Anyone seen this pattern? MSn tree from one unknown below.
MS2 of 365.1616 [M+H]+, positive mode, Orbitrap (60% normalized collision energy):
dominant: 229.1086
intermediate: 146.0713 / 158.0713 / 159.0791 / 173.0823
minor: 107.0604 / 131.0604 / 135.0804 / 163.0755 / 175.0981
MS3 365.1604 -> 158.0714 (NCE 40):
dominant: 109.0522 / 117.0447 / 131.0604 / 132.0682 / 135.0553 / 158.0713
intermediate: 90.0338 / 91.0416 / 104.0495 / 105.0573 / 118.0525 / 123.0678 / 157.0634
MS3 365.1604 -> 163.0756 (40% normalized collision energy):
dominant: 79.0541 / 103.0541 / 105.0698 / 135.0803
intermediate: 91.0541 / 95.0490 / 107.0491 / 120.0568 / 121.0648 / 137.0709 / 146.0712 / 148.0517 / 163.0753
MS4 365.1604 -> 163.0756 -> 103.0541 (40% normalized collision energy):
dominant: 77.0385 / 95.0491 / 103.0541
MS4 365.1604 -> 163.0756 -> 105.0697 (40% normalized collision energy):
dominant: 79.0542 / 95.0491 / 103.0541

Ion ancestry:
C20H21N4O3+ -(C11H13NO3)-> C9H8N3+
C20H21N4O3+ -(C10H10N4O)-> C10H11O2+ -(C2H4O2)-> C8H7+
C20H21N4O3+ -(C10H10N4O)-> C10H11O2+ -(C2H2O2)-> C8H9+
1. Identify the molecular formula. C20H20N4O3
2. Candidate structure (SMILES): COc1ccc2c(c1)CC(C(=O)NCc1ccnc(-n3ccnc3)c1)CO2
